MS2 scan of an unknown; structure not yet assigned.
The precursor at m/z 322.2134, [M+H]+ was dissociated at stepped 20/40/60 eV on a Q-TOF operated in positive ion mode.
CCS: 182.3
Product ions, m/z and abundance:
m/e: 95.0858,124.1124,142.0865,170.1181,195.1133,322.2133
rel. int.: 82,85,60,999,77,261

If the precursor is [M+H]+, then M = 322.2134 - 1.0073 = 321.2061 Da.
Entry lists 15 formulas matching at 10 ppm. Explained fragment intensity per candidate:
C14H28FN3O4 -0.8 ppm, 94%
C15H32NO4P -2.4 ppm, 94%
C17H27N3O3 +2.7 ppm, 100%
Selected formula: C17H27N3O3 (error +2.7 ppm, RDBE 6).
Interpreting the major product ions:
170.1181 C9H16NO2+, loss of C8H12N2O
142.0865 C7H12NO2+, loss of C10H16N2O
124.1124 C8H14N+, loss of C9H14N2O3
95.0858 C7H11+, loss of C10H17N3O3
For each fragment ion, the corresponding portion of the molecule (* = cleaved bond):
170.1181 *CN1C(C)CC(C(=O)O)CC1C
124.1124 *CN1C(C)CC(*)CC1C
Structure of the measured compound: 1-[(5-cyclohexyl-1,2,4-oxadiazol-3-yl)methyl]-2,6-dimethylpiperidine-4-carboxylic acid, C17H27N3O3, CC1CC(C(=O)O)CC(C)N1Cc1noc(C2CCCCC2)n1.
